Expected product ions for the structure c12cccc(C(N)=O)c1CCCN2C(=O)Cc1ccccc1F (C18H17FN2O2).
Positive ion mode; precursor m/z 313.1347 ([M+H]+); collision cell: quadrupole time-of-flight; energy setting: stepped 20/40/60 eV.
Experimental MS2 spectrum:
106.066:60 109.046:47 132.081:3 134.097:24 149.072:4 177.103:5 270.129:19 313.135:100
Ion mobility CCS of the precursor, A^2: 240.3
